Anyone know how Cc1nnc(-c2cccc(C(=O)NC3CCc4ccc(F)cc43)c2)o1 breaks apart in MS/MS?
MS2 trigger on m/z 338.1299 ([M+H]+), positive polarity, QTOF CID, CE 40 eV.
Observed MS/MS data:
92.050 4 C6H6N+
109.045 4 C7H6F+
115.055 14 C9H7+
118.065 3 C8H8N+
119.061 2 C7H7N2+
120.044 5 C7H6NO+
121.052 3 C7H7NO+
133.029 10
133.045 7 C9H6F+
135.061 100 C9H8F+
148.040 19
161.071 30 C9H9N2O+
162.070 8
187.050 10 C10H7N2O2+
204.077 23 C10H10N3O2+
282.093 5
